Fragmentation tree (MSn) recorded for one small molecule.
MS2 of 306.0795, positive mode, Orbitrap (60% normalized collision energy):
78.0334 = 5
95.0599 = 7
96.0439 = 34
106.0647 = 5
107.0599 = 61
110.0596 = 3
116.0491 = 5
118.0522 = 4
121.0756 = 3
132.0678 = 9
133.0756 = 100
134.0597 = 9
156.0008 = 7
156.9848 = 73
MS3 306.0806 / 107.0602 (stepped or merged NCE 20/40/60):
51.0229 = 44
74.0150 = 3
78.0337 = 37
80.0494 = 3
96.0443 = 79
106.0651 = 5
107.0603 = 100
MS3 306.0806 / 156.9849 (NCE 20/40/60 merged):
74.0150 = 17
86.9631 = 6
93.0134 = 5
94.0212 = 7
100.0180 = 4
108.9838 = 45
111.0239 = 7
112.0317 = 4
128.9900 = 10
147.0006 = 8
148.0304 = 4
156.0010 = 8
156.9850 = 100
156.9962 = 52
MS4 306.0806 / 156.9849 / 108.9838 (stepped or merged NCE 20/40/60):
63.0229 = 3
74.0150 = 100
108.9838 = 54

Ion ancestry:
C15H14ClFN3O+, minus C9H7ClFNO gives C6H7N2+
C15H14ClFN3O+, minus C8H11N3 gives C7H3ClFO+, minus CHFO gives C6H2Cl+
1. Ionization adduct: [M+H]+
2. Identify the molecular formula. C15H13ClFN3O
3. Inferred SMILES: c1(Cl)cc(F)ccc1C(=O)NC1CN(c2ccccn2)C1
